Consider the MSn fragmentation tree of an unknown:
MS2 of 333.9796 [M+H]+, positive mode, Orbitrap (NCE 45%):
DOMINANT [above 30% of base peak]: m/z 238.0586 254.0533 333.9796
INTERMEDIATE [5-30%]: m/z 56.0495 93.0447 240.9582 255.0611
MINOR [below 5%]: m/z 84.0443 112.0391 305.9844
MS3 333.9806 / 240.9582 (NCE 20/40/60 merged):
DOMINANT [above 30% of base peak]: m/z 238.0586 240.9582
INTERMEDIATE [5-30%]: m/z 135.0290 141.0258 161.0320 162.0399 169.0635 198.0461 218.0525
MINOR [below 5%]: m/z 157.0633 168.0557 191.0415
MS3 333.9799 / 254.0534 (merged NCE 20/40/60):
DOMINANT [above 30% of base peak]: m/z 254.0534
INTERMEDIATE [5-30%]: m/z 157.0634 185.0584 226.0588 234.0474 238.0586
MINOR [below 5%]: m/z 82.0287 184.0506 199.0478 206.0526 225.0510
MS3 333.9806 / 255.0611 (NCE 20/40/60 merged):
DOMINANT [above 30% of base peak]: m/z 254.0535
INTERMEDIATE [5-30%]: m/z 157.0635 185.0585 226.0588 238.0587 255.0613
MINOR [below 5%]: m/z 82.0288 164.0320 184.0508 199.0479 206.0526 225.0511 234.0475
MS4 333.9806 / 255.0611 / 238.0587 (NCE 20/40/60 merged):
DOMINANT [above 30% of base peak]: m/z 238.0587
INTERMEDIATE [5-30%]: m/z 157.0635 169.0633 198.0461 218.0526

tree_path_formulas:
C11H8BrF3N3O+, minus C5H3NO gives C6H5BrF3N2+
C11H8BrF3N3O+, minus BrH gives C11H7F3N3O+
C11H8BrF3N3O+, minus Br gives C11H8F3N3O+, minus HO gives C11H7F3N3+
Q: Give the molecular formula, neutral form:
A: C11H7BrF3N3O
Q: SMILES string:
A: Oc1cccnc1Nc1ncc(C(F)(F)F)cc1Br
